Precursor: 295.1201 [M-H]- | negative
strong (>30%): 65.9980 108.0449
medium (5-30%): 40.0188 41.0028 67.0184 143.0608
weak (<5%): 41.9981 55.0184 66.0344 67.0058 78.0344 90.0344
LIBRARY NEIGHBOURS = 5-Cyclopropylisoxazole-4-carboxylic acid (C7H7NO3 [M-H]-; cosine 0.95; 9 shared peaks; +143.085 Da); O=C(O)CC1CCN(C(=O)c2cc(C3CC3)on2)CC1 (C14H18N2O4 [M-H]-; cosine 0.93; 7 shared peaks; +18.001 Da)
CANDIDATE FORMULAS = C16H16N4O2 (+0.2 ppm), C16H24OS2 (+1.8 ppm), C9H16N10S (-2.1 ppm), C8H20N6O4S (+2.4 ppm); 15 CHNOPSFCl formulas within 5 ppm
FORMULA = C16H16N4O2
FRAGMENTS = 143.0608 C9H7N2-, 108.0449 C6H6NO-, 65.9980 C3NO-, 55.0184 C3H3O-, 40.0188 C2H2N-
GROUPS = amide; benzene ring; imidazole
SMILES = CC(NC(=O)c1cc(C2CC2)on1)c1nc2ccccc2[nH]1
INSTRUMENT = Orbitrap ID-X
COLLISION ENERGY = 60% (normalized)
